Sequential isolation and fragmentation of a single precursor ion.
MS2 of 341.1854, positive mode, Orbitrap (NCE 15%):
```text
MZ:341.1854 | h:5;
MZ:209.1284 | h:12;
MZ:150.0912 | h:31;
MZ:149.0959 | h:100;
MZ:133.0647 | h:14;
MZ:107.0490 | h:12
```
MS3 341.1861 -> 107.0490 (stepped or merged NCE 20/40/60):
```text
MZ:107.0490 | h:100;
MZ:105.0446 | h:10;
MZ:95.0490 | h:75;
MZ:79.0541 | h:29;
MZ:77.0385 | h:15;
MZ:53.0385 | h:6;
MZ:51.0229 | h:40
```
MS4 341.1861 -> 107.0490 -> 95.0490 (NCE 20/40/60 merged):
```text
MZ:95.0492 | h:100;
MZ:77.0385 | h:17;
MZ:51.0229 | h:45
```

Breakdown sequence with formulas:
C20H25N2O3+ -(C13H18N2O2)-> C7H7O+ -(C)-> C6H7O+
What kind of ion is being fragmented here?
[M+H]+
Q: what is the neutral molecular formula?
C20H24N2O3
In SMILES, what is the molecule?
CC(C)Oc1ccccc1CNC(=O)NC1c2ccccc2CC1O
